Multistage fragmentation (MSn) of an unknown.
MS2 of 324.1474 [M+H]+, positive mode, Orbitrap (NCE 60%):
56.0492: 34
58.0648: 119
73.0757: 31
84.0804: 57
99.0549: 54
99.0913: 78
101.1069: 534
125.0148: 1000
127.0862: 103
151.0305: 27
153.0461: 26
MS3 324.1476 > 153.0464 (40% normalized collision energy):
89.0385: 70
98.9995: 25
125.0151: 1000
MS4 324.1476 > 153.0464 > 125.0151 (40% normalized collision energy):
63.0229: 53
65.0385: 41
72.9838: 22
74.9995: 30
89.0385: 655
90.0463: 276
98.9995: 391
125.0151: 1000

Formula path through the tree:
C16H23ClN3O2+ -(C7H13N3O2)-> C9H10Cl+ -(C2H4)-> C7H6Cl+
formula: C16H22ClN3O2
smiles: CC(Cc1cccc(Cl)c1)C(=O)N1CCCN(C(N)=O)CC1
